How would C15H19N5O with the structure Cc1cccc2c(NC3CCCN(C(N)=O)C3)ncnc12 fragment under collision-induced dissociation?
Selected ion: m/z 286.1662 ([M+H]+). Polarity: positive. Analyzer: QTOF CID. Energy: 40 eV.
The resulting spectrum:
84.0816 28 C5H10N+
127.0874 20 C6H11N2O+
143.0610 22 C9H7N2+
145.0767 10 C9H9N2+
160.0876 68 C9H10N3+
172.0877 51 C10H10N3+
184.0878 12 C11H10N3+
198.1032 66 C12H12N3+
226.1344 100 C14H16N3+
269.1406 93 C15H17N4O+
